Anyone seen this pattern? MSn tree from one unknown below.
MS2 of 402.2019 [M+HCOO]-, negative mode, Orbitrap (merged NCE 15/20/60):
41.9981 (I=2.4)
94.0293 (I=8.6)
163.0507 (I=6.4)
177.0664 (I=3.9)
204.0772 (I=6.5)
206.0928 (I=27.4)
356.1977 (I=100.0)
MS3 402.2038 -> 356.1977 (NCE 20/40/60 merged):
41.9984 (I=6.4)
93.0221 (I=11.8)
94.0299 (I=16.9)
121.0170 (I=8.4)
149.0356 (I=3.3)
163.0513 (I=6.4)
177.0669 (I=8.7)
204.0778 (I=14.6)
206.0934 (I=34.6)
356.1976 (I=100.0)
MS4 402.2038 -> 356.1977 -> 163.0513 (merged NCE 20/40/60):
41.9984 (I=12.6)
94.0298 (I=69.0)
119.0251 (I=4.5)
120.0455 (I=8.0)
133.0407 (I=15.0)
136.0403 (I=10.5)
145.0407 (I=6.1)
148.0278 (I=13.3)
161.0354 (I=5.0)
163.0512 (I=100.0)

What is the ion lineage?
C21H28N3O5- -(CH2O2)-> C20H26N3O3- -(C12H19NO)-> C8H7N2O2-
{"formula": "C20H27N3O3", "smiles": "O=C(c1ccc(=O)[nH]c1)N1CCN(C(=O)C2CC2C2CCCCC2)CC1"}
